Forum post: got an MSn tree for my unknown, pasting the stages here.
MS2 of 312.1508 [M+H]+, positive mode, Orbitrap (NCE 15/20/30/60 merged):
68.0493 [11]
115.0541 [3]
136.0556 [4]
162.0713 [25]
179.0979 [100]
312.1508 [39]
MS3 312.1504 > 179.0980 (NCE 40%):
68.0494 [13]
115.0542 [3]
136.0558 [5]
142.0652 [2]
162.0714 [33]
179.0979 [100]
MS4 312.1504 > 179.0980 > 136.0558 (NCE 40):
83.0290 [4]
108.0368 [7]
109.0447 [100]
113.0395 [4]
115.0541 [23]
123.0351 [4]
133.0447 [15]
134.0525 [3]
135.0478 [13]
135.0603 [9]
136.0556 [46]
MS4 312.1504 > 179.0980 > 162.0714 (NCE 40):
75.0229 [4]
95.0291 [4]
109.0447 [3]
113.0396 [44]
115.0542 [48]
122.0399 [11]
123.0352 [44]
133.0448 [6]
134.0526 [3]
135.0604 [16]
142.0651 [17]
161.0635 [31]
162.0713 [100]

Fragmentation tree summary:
C18H19FN3O+ -(C8H7NO)-> C10H12FN2+ -(C2H5N)-> C8H7FN+
C18H19FN3O+ -(C8H7NO)-> C10H12FN2+ -(H3N)-> C10H9FN+
FORMULA: C18H18FN3O
SMILES: Cc1cccc(NC(=O)N(C2=NCCC2)c2cccc(F)c2)c1
